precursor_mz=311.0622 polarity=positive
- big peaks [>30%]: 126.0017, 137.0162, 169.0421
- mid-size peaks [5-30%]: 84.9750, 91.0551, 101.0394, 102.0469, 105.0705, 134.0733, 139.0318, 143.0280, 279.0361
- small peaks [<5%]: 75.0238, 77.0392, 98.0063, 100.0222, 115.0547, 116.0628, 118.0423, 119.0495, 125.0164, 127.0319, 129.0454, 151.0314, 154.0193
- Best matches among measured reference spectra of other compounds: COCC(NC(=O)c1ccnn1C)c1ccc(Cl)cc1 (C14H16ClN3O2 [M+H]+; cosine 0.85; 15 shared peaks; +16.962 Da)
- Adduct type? [M+H]+
- What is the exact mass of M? 310.0543
- Formula: C14H15ClN2O2S
- Write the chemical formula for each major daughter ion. 169.0421 C9H10ClO+; 143.0280 C5H7N2OS+; 137.0162 C6H5N2S+; 126.0017 C5H4NOS+; 105.0705 C8H9+; 102.0469 C8H6+; 101.0394 C8H5+; 91.0551 C7H7+
- Indicative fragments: 91.0551 = benzyl/tropylium
- SMILES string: Clc1ccc(C(COC)NC(=O)c2csnc2C)cc1
- MS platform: Bruker timsTOF Pro 2
- CE: 20/40/60 eV combined
- Collision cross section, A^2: 170.0
